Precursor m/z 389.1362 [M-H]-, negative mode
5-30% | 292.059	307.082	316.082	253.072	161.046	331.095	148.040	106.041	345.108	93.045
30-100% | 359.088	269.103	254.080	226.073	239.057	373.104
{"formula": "C20H18N6O3", "fragments": "373.104 C19H13N6O3-, 359.088 C18H11N6O3-, 331.095 C17H11N6O2-, 269.103 C14H13N4O2-, 253.072 C13H9N4O2-", "groups": "amide; methoxy; benzene ring; pyridine; imidazole; pyrimidine", "smiles": "COc1ccc(-c2cc3nccn3c(Nc3ncccc3C(N)=O)n2)cc1OC", "name": "BAY 61-3606", "instrument": "Orbitrap ID-X", "collision_energy": "45% (normalized)"}
